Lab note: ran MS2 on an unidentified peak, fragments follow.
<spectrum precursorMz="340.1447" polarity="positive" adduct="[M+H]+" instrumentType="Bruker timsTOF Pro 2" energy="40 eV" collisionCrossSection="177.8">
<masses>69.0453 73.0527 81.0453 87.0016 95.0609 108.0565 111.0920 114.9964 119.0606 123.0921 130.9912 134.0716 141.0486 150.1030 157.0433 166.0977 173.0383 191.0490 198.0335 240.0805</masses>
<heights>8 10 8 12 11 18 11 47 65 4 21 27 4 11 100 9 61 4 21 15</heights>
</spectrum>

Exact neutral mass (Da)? 339.1365. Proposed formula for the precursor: C14H22N5O3S+. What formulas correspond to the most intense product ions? 240.0805 C10H14N3O2S+; 198.0335 C7H8N3O2S+; 157.0433 C6H9N2OS+; 134.0716 C7H8N3+; 130.9912 C3H3N2O2S+; 119.0606 C7H7N2+; 114.9964 C3H3N2OS+; 108.0565 C5H6N3+. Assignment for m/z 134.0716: C7H8N3+. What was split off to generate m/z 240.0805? C4H8N2O. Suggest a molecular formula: C14H21N5O3S. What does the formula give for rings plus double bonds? 7. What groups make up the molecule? methoxy; sulfonamide; pyrrolidine; imidazole. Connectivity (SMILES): COC1CC(c2ncc[nH]2)N(S(=O)(=O)c2cn(C(C)C)cn2)C1. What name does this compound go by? 4-{[(4R)-2-(1H-imidazol-2-yl)-4-methoxypyrrolidin-1-yl]sulfonyl}-1-(propan-2-yl)-1H-imidazole.
